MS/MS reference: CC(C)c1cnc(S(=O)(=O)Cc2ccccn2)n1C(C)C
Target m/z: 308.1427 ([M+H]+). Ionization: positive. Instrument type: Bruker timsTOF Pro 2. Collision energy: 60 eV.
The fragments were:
65.040	9
69.046	10
71.991	6
78.035	5
80.050	4
92.050	100
93.058	67
95.061	13
96.069	8
98.006	4
99.002	5
108.045	6
111.092	19
139.033	4
160.088	3
186.103	10
